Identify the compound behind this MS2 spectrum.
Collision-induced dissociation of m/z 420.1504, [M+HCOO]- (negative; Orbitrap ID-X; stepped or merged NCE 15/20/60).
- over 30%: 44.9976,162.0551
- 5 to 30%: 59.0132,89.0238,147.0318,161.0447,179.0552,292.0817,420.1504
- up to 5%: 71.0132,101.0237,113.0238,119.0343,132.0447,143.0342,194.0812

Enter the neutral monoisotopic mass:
375.1529
Calculated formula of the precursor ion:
C17H26NO11-
Key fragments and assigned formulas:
292.0817 C14H14NO6-, 179.0552 C6H11O6-, 162.0551 C9H8NO2-, 161.0447 C6H9O5-, 147.0318 C8H5NO2-, 89.0238 C3H5O3-, 59.0132 C2H3O2-, 44.9976 CHO2-
Determine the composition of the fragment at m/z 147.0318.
C8H5NO2-
Fragment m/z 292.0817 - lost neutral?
C3H12O5
Which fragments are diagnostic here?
59.0132 = acetate or sugar cross-ring ion
Q: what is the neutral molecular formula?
C16H25NO9
Degree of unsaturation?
5
State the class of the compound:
Organic oxygen compounds / Organooxygen compounds
Structural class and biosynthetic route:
Amino acids and Peptides; Amino acid glycosides
Which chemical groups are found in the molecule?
alcohol; methoxy; nitrile; glycoside
Proposed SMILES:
COC1CC(OC2OC(CO)C(O)C(O)C2O)C(=CC#N)C(O)C1OC
Known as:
Simmondsin
Organism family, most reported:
Simmondsiaceae
